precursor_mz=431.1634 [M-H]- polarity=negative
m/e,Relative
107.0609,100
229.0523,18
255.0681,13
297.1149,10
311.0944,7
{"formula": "C23H21FN6O2", "smiles": "Cc1cccc(NC(=O)C2CCCN(c3ncnc4onc(-c5ccc(F)cc5)c34)C2)n1", "instrument": "Orbitrap ID-X", "collision_energy": "NCE 45"}
